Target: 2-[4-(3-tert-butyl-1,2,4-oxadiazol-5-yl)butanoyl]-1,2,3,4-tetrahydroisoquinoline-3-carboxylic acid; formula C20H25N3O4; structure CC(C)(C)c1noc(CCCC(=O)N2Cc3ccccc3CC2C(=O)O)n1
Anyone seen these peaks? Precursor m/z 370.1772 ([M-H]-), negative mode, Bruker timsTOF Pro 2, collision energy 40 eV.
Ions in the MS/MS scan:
	174.093;0.12 = C11H12NO-
	176.072;1.00 = C10H10NO2-
	176.079;0.18
Collision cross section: 200.1
